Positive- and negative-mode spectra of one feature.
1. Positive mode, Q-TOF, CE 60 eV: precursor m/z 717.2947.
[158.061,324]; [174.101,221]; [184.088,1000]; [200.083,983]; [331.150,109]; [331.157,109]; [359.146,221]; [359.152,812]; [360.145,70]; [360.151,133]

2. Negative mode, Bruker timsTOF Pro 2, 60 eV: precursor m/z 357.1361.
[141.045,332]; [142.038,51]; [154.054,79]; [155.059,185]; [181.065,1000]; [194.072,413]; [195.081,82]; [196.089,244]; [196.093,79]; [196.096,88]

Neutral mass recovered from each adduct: 358.1437 from 717.2947 as [2M+H]+, 358.1434 from 357.1361 as [M-H]-.
Formula: C21H18N4O2. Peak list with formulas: from the [M-H]- precursor, 155.059 C10H7N2-; 154.054 C10H6N2-; 141.045 C9H5N2-. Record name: N-[3-(1-methyl-1H-imidazol-2-yl)phenyl]-3-(4-methylphenyl)-1,2-oxazole-5-carboxamide. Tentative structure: Cc1ccc(-c2cc(C(=O)Nc3cccc(-c4nccn4C)c3)on2)cc1.
